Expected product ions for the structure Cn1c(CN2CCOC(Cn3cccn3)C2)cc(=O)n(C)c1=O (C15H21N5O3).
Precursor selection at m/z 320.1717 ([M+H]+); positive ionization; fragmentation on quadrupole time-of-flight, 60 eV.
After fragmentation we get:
productMz <- c(68.0493, 69.0447, 80.0494, 81.0447, 82.0647, 84.0439, 94.0653, 95.0603, 96.0445, 98.0599, 107.0604, 112.0760, 123.0556, 125.0712, 139.0868, 141.0664)
RelativeIntensity <- c(0.10, 0.11, 0.21, 0.38, 0.11, 0.09, 0.14, 0.31, 0.11, 0.09, 0.64, 0.66, 0.13, 1.00, 0.13, 0.18)
